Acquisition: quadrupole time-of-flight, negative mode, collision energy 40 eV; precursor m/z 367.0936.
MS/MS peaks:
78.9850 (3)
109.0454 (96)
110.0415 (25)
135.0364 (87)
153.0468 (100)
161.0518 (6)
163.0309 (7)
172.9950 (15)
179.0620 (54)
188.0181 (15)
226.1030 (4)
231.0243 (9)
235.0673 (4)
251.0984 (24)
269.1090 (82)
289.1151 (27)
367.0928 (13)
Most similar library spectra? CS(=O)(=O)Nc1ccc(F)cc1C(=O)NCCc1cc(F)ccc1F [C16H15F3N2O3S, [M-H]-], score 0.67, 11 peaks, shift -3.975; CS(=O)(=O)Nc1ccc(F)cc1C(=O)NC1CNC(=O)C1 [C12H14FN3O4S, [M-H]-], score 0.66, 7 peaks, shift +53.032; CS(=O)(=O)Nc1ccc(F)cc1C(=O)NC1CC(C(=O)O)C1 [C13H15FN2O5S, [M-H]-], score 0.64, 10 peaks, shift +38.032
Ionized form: [M-H]-
Provide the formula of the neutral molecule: C17H18F2N2O3S
What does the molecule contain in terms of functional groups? amide; aniline nitrogen; sulfonamide; benzene ring; aryl fluoride
Molecular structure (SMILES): C(C)(Cc1ccccc1F)NC(=O)c1cc(F)ccc1NS(C)(=O)=O
